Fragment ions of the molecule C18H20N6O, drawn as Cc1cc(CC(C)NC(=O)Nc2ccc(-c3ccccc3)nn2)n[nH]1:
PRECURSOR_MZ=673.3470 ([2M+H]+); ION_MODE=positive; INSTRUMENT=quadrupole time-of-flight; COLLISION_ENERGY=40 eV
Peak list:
BIG PEAKS (over 30%) | 140.1185
MID-SIZE PEAKS (5 to 30%) | 123.0918,198.0669,337.1793
SMALL PEAKS (up to 5%) | 172.0874
Ion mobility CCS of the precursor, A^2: 243.6
